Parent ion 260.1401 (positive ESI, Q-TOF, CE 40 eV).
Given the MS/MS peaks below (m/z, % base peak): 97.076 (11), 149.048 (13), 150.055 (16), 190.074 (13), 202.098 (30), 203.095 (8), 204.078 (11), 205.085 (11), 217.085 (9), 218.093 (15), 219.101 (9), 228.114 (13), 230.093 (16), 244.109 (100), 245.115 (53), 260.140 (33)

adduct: [M+H]+
formula: C14H17N3O2
smiles: COc1ccc(-c2nnc3n2CCCC3)c(OC)c1
